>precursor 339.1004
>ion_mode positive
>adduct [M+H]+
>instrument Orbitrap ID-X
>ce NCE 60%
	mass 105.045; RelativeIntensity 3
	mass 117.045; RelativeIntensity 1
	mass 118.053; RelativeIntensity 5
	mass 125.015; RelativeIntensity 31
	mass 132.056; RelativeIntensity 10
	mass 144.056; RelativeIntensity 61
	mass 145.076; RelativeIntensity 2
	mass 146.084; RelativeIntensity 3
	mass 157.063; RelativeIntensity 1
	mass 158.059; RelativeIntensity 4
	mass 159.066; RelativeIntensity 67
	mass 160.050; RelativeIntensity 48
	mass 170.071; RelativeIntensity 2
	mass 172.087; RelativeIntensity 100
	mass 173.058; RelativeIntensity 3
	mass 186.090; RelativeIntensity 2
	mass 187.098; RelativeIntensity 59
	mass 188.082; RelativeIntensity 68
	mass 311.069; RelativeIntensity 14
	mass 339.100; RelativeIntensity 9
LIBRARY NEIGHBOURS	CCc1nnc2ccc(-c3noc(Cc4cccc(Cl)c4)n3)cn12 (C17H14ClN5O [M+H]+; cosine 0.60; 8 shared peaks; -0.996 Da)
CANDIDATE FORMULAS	C18H15ClN4O (-0.9 ppm), C16H11FN6O2 (+1.1 ppm), C10H17Cl2FN8 (-1.8 ppm), C11H21ClF2O7 (-3.7 ppm); 47 CHNOPSFCl formulas within 5 ppm
FORMULA	C18H15ClN4O
DIAGNOSTIC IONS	125.015 = chlorobenzyl
NAME	6-{5-[(4-CHLOROPHENYL)METHYL]-1,2,4-OXADIAZOL-3-YL}-1-ETHYL-1H-1,3-BENZODIAZOLE
SMILES	CCn1cnc2ccc(-c3noc(Cc4ccc(Cl)cc4)n3)cc21
